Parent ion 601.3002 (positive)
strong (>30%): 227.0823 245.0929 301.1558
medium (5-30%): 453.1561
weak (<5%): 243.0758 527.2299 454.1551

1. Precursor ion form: [2M+H]+
2. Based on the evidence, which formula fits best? C17H20N2O3
3. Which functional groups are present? amide, benzene ring, pyridine
4. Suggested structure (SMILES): CC(C)(C)OCc1ccc(NC(=O)c2cc[nH]c(=O)c2)cc1
5. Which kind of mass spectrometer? Bruker timsTOF Pro 2
6. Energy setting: 20 eV
7. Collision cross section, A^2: 192.5
